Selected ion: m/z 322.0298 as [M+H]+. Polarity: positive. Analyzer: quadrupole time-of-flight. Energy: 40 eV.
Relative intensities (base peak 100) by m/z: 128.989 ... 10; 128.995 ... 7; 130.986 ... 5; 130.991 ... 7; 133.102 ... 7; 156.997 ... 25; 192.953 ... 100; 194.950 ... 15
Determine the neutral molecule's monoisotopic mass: 321.0238
Proposed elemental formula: C12H13ClFNO4S
SMILES: O=C(O)CN(CC1CC1)S(=O)(=O)c1cccc(Cl)c1F
